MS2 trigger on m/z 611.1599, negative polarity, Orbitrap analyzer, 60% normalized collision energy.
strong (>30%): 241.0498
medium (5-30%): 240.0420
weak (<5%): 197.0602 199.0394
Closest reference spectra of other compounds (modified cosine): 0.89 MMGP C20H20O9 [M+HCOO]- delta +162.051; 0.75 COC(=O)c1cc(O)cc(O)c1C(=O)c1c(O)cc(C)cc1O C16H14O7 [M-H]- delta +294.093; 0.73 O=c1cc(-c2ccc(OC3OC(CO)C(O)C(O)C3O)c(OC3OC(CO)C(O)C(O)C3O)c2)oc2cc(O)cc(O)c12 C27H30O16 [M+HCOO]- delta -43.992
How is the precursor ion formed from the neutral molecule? [M+HCOO]-
Assigned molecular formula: C26H30O14
Report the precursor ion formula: C27H31O16-
How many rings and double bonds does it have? 12
Class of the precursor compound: Phenylpropanoids and polyketides / 2-arylbenzofuran flavonoids
Compound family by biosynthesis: Shikimates and Phenylpropanoids; Isoflavonoids; 2-arylbenzofurans
What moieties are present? phenol, alcohol, glycoside, benzene ring, furan
Known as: Mulberroside F
Q: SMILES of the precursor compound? OC1C(CO)OC(Oc2cc(O)cc(-c3cc4ccc(OC5OC(CO)C(O)C(O)C5O)cc4o3)c2)C(O)C1O
